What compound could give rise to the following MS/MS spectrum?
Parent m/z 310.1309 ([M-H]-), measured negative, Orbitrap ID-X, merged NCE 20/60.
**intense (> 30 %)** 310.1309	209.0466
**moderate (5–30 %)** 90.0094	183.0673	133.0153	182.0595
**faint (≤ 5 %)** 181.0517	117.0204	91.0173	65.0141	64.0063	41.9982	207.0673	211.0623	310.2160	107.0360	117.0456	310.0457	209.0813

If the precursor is [M-H]-, then M = 310.1309 + 1.0073 = 311.1382 Da.
5 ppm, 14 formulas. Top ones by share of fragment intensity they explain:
C16H17N5O2 -0.2 ppm, 99%
C12H22FNO7 +0.5 ppm, 63%
C13H26FNO2S2 -2.3 ppm, 71%
C11H18ClN9 +2.6 ppm, 78%
Annotation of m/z 41.9982 as CNO- requires C16H17N5O2; C11H18ClN9 cannot supply it.
Formula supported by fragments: C16H17N5O2, -0.2 ppm, RDBE 11.
Product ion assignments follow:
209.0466 C11H5N4O-, loss of C5H11NO
183.0673 C10H7N4-, loss of C6H9NO2
182.0595 C10H6N4-, loss of C6H10NO2
181.0517 C10H5N4-, loss of C6H11NO2
133.0153 C5HN4O-, loss of C11H15NO
117.0204 C5HN4-, loss of C11H15NO2
90.0094 C4N3-, loss of C12H16N2O2
Substructures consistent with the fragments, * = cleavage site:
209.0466 *C(=O)Nc1c(C#N)cnn1-c1ccccc1
183.0673 *Nc1c(C#N)cnn1-c1ccccc1
182.0595 *Nc1c(C#N)cnn1-c1ccccc1
181.0517 *Nc1c(C#N)cnn1-c1ccccc1
Annotated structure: N-(4-cyano-2-phenylpyrazol-3-yl)-2-morpholin-4-ylacetamide (C16H17N5O2), N#Cc1cnn(-c2ccccc2)c1NC(=O)CN1CCOCC1
